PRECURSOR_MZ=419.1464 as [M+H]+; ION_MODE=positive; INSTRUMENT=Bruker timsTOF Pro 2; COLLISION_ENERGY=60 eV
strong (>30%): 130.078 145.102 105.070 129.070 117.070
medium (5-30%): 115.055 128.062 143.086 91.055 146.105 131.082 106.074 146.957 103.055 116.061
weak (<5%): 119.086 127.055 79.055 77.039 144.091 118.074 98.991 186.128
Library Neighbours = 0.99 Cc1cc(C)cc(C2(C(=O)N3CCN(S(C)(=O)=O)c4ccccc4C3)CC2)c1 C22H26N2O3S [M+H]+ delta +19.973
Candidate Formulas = C21H26N2O3S2 (+1.5 ppm), C17H30Cl2F2N2OS (-7.8 ppm), C32H18O (+8.0 ppm), C15H26Cl2F2N4O3 (+9.9 ppm); 198 CHNOPSFCl formulas within 10 ppm
Formula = C21H26N2O3S2
Precursor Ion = C21H27N2O3S2+
Fragments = 145.102 C11H13+, 130.078 C10H10+, 129.070 C10H9+, 117.070 C9H9+, 105.070 C8H9+
Smiles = Cc1cc(C)cc(C2(C(=O)N3CCC(NS(=O)(=O)c4cccs4)CC3)CC2)c1
